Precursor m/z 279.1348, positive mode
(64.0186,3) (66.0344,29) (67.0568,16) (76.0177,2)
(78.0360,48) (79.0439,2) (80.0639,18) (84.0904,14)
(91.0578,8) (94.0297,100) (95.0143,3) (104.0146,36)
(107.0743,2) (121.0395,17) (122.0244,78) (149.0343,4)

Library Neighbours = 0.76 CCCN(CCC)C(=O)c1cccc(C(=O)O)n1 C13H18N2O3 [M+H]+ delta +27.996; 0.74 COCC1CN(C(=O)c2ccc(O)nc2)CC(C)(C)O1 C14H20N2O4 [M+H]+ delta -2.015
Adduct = [M+H]+
Candidate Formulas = C14H18N2O4 (+3.1 ppm), C12H23FN2S2 (-4.1 ppm), C12H15FN6O (-5.8 ppm), C9H18F4N2O3 (+7.8 ppm), C11H22N2O4S (-9.0 ppm); 20 CHNOPSFCl formulas within 10 ppm
Formula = C14H18N2O4
Fragments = 122.0244 C6H4NO2+; 94.0297 C5H4NO+; 78.0360 C5H4N+
Smiles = CC1(C)CC(NC(=O)c2cccc(C(=O)O)n2)CCO1
Name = 6-[(2,2-dimethyloxan-4-yl)carbamoyl]pyridine-2-carboxylic acid
Instrument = Bruker timsTOF Pro 2
Collision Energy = 60 eV
